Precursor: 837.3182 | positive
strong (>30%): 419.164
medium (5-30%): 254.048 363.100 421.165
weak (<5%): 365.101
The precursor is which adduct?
[2M+H]+
Empirical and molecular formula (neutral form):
C21H26N2O5S
Formula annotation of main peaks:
254.048 C11H12NO4S+
Proposed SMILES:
CC(C)(C)c1ccc(O)c(NC(=O)c2cccc(S(=O)(=O)N3CCOCC3)c2)c1
Which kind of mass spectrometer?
Bruker timsTOF Pro 2
CE:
40 eV
Collision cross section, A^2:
284.9
